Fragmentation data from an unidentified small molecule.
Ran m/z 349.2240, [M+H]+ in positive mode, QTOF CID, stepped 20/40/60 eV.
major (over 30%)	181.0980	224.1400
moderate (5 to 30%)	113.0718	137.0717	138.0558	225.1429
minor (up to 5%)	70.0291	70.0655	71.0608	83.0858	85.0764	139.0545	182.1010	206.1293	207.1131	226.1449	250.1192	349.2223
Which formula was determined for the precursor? C18H29N4O3+. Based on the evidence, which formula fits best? C18H28N4O3. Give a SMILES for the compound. CC(C)c1cc(C(=O)N2CCN(C(=O)NC3CCCCC3)CC2)no1.
